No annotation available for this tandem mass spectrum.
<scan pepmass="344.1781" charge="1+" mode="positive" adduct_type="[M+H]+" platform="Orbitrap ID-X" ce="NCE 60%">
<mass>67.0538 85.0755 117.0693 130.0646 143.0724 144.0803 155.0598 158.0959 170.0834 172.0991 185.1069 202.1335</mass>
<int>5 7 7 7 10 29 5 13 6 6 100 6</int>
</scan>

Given [M+H]+, one obtains M = 344.1781 - 1.0073 = 343.1708 Da.
Elemental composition C19H25N3OS (-2.9 ppm, RDBE 9), picked from 22 formulas within 5 ppm.
My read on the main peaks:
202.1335 C12H16N3+, loss of C7H10OS
185.1069 C12H13N2+, loss of C7H13NOS
172.0991 C11H12N2+, loss of C8H14NOS
170.0834 C11H10N2+, loss of C8H16NOS
155.0598 C10H7N2+, loss of C9H19NOS
144.0803 C10H10N+, loss of C9H16N2OS
143.0724 C10H9N+, loss of C9H17N2OS
130.0646 C9H8N+, loss of C10H18N2OS
67.0538 C5H7+, loss of C14H19N3OS
Substructure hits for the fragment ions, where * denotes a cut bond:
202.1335 *NCCc1ccc(-c2cnn(C)c2)cc1
185.1069 *CCc1ccc(-c2cnn(C)c2)cc1
172.0991 *Cc1ccc(-c2cnn(C)c2)cc1
170.0834 *Cc1ccc(-c2cnn(C)c2)cc1
What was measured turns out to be Cn1cc(-c2ccc(CCNC(=O)CSC3CCCC3)cc2)cn1, i.e. C19H25N3OS.
